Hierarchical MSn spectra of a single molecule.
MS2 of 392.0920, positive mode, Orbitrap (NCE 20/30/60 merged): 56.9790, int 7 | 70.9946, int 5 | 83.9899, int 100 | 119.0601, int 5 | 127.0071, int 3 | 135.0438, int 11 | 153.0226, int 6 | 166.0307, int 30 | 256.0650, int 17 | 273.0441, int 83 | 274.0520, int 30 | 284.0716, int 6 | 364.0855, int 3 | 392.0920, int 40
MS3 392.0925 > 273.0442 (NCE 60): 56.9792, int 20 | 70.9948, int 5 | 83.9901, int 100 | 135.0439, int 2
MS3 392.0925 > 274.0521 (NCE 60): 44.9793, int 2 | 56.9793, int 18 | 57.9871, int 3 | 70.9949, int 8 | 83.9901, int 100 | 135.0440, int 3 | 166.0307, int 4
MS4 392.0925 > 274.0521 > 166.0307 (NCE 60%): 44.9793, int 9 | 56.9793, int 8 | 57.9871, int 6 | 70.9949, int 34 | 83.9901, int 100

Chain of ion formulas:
C18H14N7O2S+ -(C6H5N3)-> C12H9N4O2S+
C18H14N7O2S+ -(C6H4N3)-> C12H10N4O2S+ -(C6H4O2)-> C6H6N4S+
{"adduct": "[M+H]+", "formula": "C18H13N7O2S", "smiles": "C1Oc2ccccc2OC1c1nn2c(Cn3nnc4ccccc43)nnc2s1"}
